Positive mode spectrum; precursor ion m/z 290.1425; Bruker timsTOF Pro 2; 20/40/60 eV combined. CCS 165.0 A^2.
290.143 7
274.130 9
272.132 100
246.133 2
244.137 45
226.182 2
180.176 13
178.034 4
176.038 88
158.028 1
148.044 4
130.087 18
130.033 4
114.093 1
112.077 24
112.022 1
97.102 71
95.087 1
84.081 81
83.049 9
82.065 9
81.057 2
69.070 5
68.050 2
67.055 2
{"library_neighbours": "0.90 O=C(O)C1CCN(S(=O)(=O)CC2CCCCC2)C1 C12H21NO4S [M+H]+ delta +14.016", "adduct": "[M+H]+", "candidate_formulas": "C12H21FN3O2P (-1.1 ppm), C13H23NO4S (+1.5 ppm), C16H20ClN3 (+2.2 ppm), C9H22F2N3O3P (-5.1 ppm), C11H22F3NO2S (+10.0 ppm); 20 CHNOPSFCl formulas within 10 ppm", "formula": "C13H23NO4S", "smiles": "CC1CN(S(=O)(=O)CC2CCCCC2)CC1C(=O)O", "name": "rac-(3R,4R)-1-cyclohexylmethanesulfonyl-4-methylpyrrolidine-3-carboxylic acid"}
